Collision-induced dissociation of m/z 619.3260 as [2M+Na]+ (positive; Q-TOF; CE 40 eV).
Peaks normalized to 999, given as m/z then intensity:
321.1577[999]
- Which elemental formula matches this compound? C18H22N2O2
